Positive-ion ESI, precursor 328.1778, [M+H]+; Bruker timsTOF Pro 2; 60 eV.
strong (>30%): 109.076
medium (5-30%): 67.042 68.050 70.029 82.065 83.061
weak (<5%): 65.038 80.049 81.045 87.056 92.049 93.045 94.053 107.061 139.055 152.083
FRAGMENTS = 109.076 C6H9N2+, 83.061 C4H7N2+, 81.045 C4H5N2+, 80.049 C5H6N+, 70.029 C3H4NO+
FORMULA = C17H21N5O2
SMILES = CC(NC(=O)NCCOc1ccc(CC#N)cc1)c1cnn(C)c1
